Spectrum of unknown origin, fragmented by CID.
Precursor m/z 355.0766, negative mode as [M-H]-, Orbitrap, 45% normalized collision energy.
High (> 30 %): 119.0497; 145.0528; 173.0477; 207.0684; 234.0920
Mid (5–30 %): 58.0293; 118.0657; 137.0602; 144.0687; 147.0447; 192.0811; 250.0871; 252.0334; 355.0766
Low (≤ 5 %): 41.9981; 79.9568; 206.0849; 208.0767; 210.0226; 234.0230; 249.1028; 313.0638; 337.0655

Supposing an [M-H]- ion, M works out to 355.0766 + 1.0073 = 356.0839 Da.
We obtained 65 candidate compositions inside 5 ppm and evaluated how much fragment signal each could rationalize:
C11H22ClN4O3PS 0.0 ppm, 100%
C15H17FN2O5S -1.0 ppm, 100%
C18H16N2O4S +2.2 ppm, 100%
Parsimony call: C18H16N2O4S (+2.2 ppm, RDBE 12) beats C15H17FN2O5S, which covers the fragments equally but needs more heteroatom kinds.
Here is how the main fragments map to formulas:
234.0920 C16H12NO-, loss of C2H3NO3S
192.0811 C14H10N-, loss of C4H5NO4S
145.0528 C9H7NO-, loss of C9H8NO3S
118.0657 C8H8N-, loss of C10H7NO4S
58.0293 C2H4NO-, loss of C16H11NO3S
Possible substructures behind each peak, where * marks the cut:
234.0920 *c1ccc(-c2c(-c3ccccc3)noc2C)cc1
145.0528 *c1onc(-c2ccccc2)c1*
58.0293 *NC(C)=O
Best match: CC(=O)NS(=O)(=O)c1ccc(-c2c(-c3ccccc3)noc2C)cc1 [C18H16N2O4S]
